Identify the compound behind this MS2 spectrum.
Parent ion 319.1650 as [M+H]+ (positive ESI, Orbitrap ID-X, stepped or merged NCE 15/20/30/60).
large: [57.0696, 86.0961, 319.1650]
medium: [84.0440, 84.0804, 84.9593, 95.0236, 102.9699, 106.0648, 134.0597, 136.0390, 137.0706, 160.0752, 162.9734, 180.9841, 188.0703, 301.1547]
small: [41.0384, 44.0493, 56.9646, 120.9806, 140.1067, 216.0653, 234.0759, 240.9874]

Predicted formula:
C17H22N2O4
2D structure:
Cc1ccc(NC(=O)C2CC(=O)N(CC(C)C)C2)cc1C(=O)O
